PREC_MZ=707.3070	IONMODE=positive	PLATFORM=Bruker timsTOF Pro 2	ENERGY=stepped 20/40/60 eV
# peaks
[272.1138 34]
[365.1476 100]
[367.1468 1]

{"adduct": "[2M+Na]+", "neutral_mass": "342.1580", "formula": "C19H22N2O4", "precursor_ion": "C38H44N4NaO8+", "fragments": "365.1476 C19H22N2NaO4+"}
